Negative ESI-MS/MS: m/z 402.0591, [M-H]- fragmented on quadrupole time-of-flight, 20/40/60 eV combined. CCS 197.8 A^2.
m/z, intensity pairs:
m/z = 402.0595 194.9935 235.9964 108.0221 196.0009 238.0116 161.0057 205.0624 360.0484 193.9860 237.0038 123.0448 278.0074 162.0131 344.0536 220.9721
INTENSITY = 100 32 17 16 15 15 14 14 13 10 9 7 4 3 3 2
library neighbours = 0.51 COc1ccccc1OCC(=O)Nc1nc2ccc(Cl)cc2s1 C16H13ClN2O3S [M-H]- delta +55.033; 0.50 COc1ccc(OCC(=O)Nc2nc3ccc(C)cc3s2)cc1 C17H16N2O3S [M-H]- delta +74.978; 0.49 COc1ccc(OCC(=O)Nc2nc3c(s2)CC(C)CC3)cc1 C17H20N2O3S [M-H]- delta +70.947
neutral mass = 403.0660
formula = C18H17N3O4S2
groups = amide, methoxy, benzene ring, thiophene, thiazole
smiles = O=C(C)Nc1sc(NC(=O)COc2ccccc2OC)nc1-c1cccs1
